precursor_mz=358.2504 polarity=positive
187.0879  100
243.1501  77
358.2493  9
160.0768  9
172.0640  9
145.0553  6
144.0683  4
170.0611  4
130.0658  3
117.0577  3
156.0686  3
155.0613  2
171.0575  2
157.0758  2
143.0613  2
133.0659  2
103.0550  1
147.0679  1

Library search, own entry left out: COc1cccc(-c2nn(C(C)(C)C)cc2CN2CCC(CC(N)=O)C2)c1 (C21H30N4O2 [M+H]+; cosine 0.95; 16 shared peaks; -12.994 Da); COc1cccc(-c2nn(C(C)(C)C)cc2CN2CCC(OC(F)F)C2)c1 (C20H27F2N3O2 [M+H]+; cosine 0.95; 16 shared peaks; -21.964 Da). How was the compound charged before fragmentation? [M+H]+. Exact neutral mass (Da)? 357.2416. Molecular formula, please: C21H31N3O2. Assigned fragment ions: 243.1501 C15H19N2O+, 187.0879 C11H11N2O+, 172.0640 C10H8N2O+, 170.0611 C11H8NO+, 144.0683 C9H8N2+, 117.0577 C8H7N+. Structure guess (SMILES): COc1cccc(-c2nn(C(C)(C)C)cc2CN2CC(C)C(CO)C2)c1. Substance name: [(3S,4S)-1-{[1-tert-butyl-3-(3-methoxyphenyl)-1H-pyrazol-4-yl]methyl}-4-methylpyrrolidin-3-yl]methanol. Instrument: Bruker timsTOF Pro 2. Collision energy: stepped 20/40/60 eV. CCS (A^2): 190.5.
